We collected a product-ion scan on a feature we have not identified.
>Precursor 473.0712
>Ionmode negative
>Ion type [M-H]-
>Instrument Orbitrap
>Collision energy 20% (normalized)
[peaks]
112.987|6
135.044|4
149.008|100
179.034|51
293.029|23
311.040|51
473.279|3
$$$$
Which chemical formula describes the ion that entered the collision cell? C22H17O12-. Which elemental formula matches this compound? C22H18O12. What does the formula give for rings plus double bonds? 14. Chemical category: Tetracarboxylic acids and derivatives. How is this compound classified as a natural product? Shikimates and Phenylpropanoids / Phenylpropanoids (C6-C3). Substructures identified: carboxylic acid; ester; phenol; benzene ring. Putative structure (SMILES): O=C(C=Cc1ccc(O)c(O)c1)OC(C(=O)O)C(OC(=O)C=Cc1ccc(O)c(O)c1)C(=O)O. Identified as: Chicoric acid.
